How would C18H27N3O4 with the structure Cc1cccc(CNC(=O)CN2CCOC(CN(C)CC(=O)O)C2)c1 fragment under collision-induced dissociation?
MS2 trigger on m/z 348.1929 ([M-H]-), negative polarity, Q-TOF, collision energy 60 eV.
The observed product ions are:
big peaks, over 30% | 88.041 [C3H6NO2-],91.055 [C7H7-],162.093 [C10H12NO-]
mid-size peaks, 5 to 30% | 116.049,130.066 [C9H8N-],145.051,146.060,148.076,177.105 [C10H13N2O-],189.102
small peaks, up to 5% | 114.053,221.131 [C12H17N2O2-]
CCS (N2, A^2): 181.3
